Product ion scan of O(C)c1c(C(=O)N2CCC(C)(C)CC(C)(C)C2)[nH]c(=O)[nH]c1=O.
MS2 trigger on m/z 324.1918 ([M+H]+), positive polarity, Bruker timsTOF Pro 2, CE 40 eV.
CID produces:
98.012 6
112.004 8
126.007 50
141.030 5
156.176 23
169.025 100
186.052 3
187.036 2
198.052 6
324.193 2
CCS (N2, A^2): 176.0
